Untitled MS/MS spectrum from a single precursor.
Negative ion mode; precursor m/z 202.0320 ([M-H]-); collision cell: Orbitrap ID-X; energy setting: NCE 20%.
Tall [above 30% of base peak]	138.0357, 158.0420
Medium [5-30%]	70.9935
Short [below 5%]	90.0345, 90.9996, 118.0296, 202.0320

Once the [M-H]- adduct is accounted for, M = 202.0320 + 1.0073 = 203.0393 Da.
With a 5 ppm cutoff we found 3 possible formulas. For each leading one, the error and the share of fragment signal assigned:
C5H12Cl2FN3 +0.2 ppm, 0%
C6H9F4NS +0.5 ppm, 0%
C8H7F2NO3 -0.6 ppm, 100%
Note: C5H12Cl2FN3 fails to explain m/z 158.0420, but C8H7F2NO3 accounts for it as C7H6F2NO-.
We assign C8H7F2NO3, which fits the MS/MS peaks best (-0.6 ppm; RDBE = 5).
Top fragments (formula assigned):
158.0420 C7H6F2NO-, loss of carbon dioxide (CO2)
138.0357 C7H5FNO-, loss of CHFO2
Suggested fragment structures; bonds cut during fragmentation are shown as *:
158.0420 *c1oc(C2CC2)nc1C(F)F
Identified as 2-cyclopropyl-4-(difluoromethyl)-1,3-oxazole-5-carboxylic acid (C8H7F2NO3); SMILES: O=C(O)c1oc(C2CC2)nc1C(F)F
